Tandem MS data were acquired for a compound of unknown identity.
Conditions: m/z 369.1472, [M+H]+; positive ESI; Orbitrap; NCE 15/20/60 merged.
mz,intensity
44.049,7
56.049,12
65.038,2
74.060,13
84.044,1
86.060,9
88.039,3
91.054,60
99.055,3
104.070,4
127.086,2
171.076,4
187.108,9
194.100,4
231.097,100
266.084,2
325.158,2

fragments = 231.097 C9H15N2O5+; 91.054 C7H7+; 74.060 C3H8NO+
formula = C17H24N2O5S
rdbe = 7
smiles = COC(=O)C(C)NC(=O)C(CCSC)NC(=O)OCc1ccccc1
